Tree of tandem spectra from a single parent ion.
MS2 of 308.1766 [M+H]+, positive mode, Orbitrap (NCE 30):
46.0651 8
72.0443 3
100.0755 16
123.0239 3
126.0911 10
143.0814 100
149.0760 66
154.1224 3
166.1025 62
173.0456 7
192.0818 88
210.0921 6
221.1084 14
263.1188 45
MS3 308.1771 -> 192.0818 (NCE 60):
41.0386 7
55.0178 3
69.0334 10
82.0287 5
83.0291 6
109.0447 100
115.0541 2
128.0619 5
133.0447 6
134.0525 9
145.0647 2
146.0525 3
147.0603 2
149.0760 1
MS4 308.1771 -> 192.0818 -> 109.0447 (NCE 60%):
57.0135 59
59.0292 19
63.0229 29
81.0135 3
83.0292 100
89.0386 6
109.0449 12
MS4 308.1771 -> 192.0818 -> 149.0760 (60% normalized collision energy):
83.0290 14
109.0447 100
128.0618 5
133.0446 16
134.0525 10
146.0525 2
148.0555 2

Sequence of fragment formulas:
C16H23FN3O2+ -(C5H12N2O)-> C11H11FNO+ -(C4H5NO)-> C7H6F+
C16H23FN3O2+ -(C5H12N2O)-> C11H11FNO+ -(CHNO)-> C10H10F+
- From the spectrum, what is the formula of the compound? C16H22FN3O2
- Structural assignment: c1(C2CCCN2C(=O)NCCC(=O)N(C)C)cccc(F)c1
